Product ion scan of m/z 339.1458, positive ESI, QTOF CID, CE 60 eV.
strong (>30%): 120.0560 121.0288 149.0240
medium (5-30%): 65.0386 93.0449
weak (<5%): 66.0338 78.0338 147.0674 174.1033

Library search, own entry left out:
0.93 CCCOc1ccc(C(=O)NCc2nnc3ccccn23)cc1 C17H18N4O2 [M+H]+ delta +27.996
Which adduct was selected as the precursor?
[M+H]+
What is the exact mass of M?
338.1379
Which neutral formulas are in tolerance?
C18H18N4O3 (+1.9 ppm), C13H18F4N4O2 (+5.7 ppm), C8H19ClF4N8 (+8.3 ppm), C15H19F5N2O (-9.6 ppm); 54 CHNOPSFCl formulas within 10 ppm
Molecular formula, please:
C18H18N4O3
Total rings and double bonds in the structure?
12
Elucidated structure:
CC(C)C(NC(=O)c1ccc2c(c1)OCO2)c1nnc2ccccn12
